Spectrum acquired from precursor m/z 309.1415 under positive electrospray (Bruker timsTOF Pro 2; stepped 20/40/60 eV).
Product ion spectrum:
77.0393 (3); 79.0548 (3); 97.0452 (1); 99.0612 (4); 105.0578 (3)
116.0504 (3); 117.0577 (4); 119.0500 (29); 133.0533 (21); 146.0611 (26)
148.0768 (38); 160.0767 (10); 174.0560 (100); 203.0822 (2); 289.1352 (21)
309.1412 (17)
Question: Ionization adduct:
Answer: [M+H]+
Question: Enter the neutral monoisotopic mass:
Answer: 308.1336
Question: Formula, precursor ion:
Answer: C16H19F2N2O2+
Question: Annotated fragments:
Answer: 289.1352 C16H18FN2O2+; 174.0560 C10H8NO2+; 117.0577 C8H7N+
Question: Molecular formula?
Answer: C16H18F2N2O2
Question: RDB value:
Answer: 8
Question: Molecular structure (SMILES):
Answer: COc1ccc2[nH]c(C(=O)NCC3CCCC3(F)F)cc2c1
